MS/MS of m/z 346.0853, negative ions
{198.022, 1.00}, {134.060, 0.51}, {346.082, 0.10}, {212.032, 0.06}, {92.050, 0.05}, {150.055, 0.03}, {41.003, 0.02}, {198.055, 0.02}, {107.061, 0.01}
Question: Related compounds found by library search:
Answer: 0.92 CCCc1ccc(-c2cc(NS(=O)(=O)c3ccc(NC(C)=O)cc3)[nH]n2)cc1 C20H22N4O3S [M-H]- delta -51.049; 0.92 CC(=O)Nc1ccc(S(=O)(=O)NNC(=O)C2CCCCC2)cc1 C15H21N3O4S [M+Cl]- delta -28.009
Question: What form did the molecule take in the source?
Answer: [M-H]-
Question: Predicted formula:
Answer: C16H17N3O4S
Question: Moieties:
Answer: amide; sulfonamide; benzene ring
Question: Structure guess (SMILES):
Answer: CC(=O)Nc1ccc(S(=O)(=O)NNC(=O)c2cccc(C)c2)cc1
Question: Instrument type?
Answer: Orbitrap ID-X
Question: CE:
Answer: merged NCE 20/30/60
